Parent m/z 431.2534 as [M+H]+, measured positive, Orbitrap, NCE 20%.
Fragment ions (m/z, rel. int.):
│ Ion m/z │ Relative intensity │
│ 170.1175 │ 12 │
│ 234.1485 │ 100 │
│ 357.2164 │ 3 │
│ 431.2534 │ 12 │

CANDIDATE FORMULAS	C24H34N2O5 (-1.5 ppm), C20H30F4N6 (-1.6 ppm), C25H38N2S2 (-3.5 ppm); 42 CHNOPSFCl formulas within 5 ppm
FORMULA	C24H34N2O5
RDBE	9
GROUPS	carboxylic acid, ester, amide, secondary amine, benzene ring, pyrrolidine
NAME	trandolapril
SMILES	CCOC(=O)C(CCc1ccccc1)NC(C)C(=O)N1C(C(=O)O)CC2CCCCC21
